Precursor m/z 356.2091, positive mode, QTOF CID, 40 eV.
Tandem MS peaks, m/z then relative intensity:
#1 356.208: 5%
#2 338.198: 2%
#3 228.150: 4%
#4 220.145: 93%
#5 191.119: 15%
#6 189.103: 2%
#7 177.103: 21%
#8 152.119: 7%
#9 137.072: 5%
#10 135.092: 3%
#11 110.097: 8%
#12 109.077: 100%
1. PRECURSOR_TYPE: [M+H]+
2. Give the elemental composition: C19H25N5O2
3. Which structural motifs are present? amide; pyrrolidine; pyrazole
4. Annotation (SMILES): Cc1n[nH]c(C)c1CC(=O)N1CC2CCCC2(c2nnc(C3CC3)o2)C1
